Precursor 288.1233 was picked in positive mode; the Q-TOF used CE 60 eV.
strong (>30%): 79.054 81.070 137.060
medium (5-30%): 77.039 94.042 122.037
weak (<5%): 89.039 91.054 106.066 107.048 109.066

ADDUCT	[M+H]+
FORMULA	C16H17NO4
SMILES	CCc1oc(C(=O)NC(C(=O)O)c2ccccc2)cc1C
NAME	(2R)-2-[(5-ethyl-4-methylfuran-2-yl)formamido]-2-phenylacetic acid
